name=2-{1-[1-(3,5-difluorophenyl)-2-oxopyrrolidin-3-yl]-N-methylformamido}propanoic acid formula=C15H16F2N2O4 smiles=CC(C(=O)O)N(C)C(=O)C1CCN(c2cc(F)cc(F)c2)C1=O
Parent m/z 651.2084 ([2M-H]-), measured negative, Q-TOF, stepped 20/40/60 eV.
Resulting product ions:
Strong: 325.101, 102.056 | Medium: 281.111 | Weak: 307.090
